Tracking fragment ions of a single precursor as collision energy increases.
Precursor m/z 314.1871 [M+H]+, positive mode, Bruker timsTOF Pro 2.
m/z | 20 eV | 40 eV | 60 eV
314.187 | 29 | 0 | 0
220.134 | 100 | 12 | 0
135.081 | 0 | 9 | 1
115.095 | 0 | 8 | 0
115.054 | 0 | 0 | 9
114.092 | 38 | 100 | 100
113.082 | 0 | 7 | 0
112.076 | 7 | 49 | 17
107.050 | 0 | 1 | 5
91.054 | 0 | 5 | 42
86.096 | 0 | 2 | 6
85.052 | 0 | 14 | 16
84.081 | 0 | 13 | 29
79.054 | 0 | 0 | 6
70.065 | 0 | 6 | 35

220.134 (C13H18NO2+) is most intense at low collision energy but is overtaken by 114.092 (C6H12NO+) at high collision energy.
Fragmentation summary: 220.134 C13H18NO2+; 114.092 C6H12NO+; 112.076 C6H10NO+; 91.054 C7H7+; 85.052 C4H7NO+; 84.081 C5H10N+; 70.065 C4H8N+. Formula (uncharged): C18H23N3O2. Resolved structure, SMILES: c1ccc(NCc2ccccc2OCCN2CCOCC2)nc1.
